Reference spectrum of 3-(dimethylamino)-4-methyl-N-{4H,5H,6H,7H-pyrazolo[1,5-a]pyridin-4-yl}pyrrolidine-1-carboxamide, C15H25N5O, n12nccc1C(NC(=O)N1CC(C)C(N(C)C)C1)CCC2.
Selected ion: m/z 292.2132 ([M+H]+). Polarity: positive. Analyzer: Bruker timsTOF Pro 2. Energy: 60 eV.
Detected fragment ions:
mz,intensity,formula
77.0394,6,
80.0499,9,C5H6N+
82.0657,3,C5H8N+
84.0811,6,C5H10N+
93.0586,3,C6H7N+
94.0659,26,C6H8N+
104.0504,4,C7H6N+
105.0453,3,C6H5N2+
106.0532,6,C6H6N2+
113.0719,12,C5H9N2O+
121.0770,100,C7H9N2+
